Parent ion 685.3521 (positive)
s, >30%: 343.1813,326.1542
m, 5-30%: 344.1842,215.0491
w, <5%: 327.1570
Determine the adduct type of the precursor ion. [2M+H]+
What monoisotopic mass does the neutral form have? 342.1726
What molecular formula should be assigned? C15H26N4O3S
Give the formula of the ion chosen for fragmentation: C30H53N8O6S2+
Which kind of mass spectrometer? Bruker timsTOF Pro 2
Collision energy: 20/40/60 eV combined
CCS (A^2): 272.3
